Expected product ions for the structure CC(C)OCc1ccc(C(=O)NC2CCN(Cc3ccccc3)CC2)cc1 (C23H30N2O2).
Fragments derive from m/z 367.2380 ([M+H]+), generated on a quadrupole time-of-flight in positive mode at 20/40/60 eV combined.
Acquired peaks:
strong	91.0543,177.0917,367.2387
medium	89.0386,107.0495,135.0448,174.1284
weak	79.0543,82.0654,260.1646
CCS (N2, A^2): 202.1
